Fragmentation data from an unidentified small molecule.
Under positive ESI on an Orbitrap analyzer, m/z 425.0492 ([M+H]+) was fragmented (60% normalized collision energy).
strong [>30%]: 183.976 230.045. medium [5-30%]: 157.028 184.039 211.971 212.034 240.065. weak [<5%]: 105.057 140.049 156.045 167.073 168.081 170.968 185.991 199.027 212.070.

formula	C21H17BrN2O3
smiles	CCn1c(C(=O)N(C)c2ccc(Br)cc2)cc2c(=O)oc3ccccc3c21
name	N-(4-BROMOPHENYL)-1-ETHYL-N-METHYL-4-OXO-1H,4H-CHROMENO[4,3-B]PYRROLE-2-CARBOXAMIDE
